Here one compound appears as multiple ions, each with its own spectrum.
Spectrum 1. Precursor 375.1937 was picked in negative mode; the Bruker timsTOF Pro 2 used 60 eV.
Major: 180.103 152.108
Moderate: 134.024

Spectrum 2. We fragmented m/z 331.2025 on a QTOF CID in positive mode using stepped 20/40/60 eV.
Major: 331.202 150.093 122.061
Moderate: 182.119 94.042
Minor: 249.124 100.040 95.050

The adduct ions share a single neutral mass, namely 330.1955 from 375.1937 as [M+HCOO]-; 330.1952 from 331.2025 as [M+H]+.
Question: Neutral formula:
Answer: C19H26N2O3
Question: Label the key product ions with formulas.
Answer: from the [M+HCOO]- precursor, 180.103 C10H14NO2-; 152.108 C9H14NO-; 134.024 C7H4NO2-
Question: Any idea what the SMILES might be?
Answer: CCOc1ccc(N2CC(C(=O)NC3CCCCC3)CC2=O)cc1
